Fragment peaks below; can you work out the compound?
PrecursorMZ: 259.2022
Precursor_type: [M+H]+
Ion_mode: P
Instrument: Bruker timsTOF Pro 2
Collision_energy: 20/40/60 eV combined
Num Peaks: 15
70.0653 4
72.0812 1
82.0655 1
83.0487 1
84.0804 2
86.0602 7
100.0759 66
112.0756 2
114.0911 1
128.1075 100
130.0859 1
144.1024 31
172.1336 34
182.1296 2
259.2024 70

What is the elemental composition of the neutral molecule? C13H26N2O3
Translate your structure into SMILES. COC1CC(CO)N(CCCN2CCOCC2)C1
Any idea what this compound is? [(2S,4R)-4-methoxy-1-[3-(morpholin-4-yl)propyl]pyrrolidin-2-yl]methanol
